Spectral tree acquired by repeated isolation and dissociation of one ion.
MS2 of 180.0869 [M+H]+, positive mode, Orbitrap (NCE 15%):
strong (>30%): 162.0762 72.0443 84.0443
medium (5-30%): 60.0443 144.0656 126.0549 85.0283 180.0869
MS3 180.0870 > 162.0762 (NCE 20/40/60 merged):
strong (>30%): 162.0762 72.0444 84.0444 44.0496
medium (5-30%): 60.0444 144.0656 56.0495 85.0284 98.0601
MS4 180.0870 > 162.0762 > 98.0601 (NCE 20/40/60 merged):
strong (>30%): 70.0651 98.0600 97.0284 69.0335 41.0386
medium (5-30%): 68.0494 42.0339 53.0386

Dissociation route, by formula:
C6H14NO5+ -(H2O)-> C6H12NO4+ -(CH4O3)-> C5H8NO+
Formula: C6H13NO5. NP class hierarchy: Carbohydrates > Aminosugars and aminoglycosides. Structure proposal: NC(C=O)C(O)C(O)C(O)CO.
